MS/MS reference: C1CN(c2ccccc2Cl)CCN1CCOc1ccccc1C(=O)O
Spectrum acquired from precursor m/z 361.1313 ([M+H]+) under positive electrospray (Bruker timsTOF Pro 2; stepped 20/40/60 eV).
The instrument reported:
Tall (30-100%): 361.1319 [C19H22ClN2O3+]. Medium (5-30%): 84.0819 [C5H10N+], 111.0006 [C6H4Cl+], 138.0115 [C7H5ClN+], 154.0426 [C8H9ClN+], 166.0427 [C9H9ClN+], 194.0616, 223.1006 [C12H16ClN2+], 343.1220 [C19H20ClN2O2+]. Short (0-5%): 118.0659 [C8H8N+], 130.0662 [C9H8N+], 131.0676, 159.0928, 179.0384 [C9H8ClN2+], 193.0538 [C10H10ClN2+], 221.0848 [C12H14ClN2+].
CCS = 183.7
